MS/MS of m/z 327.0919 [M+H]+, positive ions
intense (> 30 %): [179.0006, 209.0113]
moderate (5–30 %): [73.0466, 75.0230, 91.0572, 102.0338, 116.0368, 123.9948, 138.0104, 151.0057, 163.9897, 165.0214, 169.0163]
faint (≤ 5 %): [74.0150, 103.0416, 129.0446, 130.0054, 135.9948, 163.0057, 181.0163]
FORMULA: C14H19ClN2O3Si
SMILES: C[Si](C)(C)CCOCn1ccc2c(Cl)c(C(=O)O)cnc21
INSTRUMENT: Orbitrap ID-X, MSn scans merged into one pseudo-MS2
COLLISION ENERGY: stepped or merged NCE 15/20/40/60
